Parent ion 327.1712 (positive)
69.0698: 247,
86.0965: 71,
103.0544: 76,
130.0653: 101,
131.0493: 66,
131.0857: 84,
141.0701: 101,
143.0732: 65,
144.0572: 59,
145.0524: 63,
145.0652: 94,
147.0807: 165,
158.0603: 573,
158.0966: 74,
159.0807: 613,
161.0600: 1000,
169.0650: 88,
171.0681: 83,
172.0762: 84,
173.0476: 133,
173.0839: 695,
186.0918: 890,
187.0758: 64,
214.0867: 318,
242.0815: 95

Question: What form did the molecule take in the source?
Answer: [M+H]+
Question: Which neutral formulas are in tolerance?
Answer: C19H22N2O3 (+2.7 ppm), C18H27ClO3 (-2.9 ppm), C17H24F2N2S (+3.4 ppm), C11H26N4O5S (+4.7 ppm); 20 CHNOPSFCl formulas within 5 ppm
Question: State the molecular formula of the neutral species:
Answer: C19H22N2O3
Question: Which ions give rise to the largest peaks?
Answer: 214.0867 C13H12NO2+; 186.0918 C12H12NO+; 173.0839 C11H11NO+; 158.0603 C10H8NO+; 69.0698 C5H9+
Question: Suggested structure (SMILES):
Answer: c1c(-c2cc(CC(=O)NC3CCCC3)no2)ccc2c1CC(C)O2
Question: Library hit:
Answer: N-cyclopentyl-2-(5-(2-methyl-2,3-dihydrobenzofuran-5-yl)isoxazol-3-yl)acetamide
Question: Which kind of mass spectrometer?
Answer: Orbitrap ID-X
Question: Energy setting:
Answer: NCE 60
